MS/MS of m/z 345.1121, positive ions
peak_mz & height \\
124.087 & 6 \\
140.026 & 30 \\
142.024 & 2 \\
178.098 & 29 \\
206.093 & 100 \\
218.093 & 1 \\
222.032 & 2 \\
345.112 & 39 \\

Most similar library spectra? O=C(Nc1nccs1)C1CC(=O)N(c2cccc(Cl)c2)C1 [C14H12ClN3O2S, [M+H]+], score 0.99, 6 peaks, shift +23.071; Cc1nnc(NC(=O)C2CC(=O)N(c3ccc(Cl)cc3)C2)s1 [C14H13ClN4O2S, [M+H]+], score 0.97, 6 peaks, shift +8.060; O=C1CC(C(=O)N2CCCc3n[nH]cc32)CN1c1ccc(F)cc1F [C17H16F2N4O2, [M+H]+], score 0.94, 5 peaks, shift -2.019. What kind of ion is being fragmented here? [M+H]+. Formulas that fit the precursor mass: C17H17ClN4O2 (+2.4 ppm), C15H21O7P (+6.8 ppm), C11H24N2O6S2 (-8.0 ppm), C11H16N6O7 (-9.4 ppm); 90 CHNOPSFCl formulas within 10 ppm. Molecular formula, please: C17H17ClN4O2. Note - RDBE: 11. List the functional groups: amide, lactam, benzene ring, pyrazole, aryl chloride. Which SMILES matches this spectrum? O=C1CC(C(=O)N2CCCc3n[nH]cc32)CN1c1ccccc1Cl. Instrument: Bruker timsTOF Pro 2. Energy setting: 20 eV. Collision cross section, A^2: 181.7.
